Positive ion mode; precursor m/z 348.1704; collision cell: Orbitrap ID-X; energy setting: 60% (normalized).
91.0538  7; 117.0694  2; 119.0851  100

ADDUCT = [M+H]+
FORMULA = C21H21N3O2
FRAGMENTS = 119.0851 C9H11+, 91.0538 C7H7+
DIAGNOSTIC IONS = 91.0538 = benzyl/tropylium
GROUPS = amide; benzene ring; pyridine
SMILES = c1cc(C)cc(Cn2cccc(C(=O)Nc3cccc(C)n3)c2=O)c1C
